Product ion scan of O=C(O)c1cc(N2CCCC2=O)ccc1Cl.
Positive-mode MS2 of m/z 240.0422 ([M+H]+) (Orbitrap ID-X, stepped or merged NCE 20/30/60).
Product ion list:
99.000 3
103.054 3
104.049 3
115.054 3
117.057 6
126.010 2
130.065 10
131.073 7
138.010 13
139.018 8
166.006 10
194.037 17
212.047 5
222.032 100
240.042 7
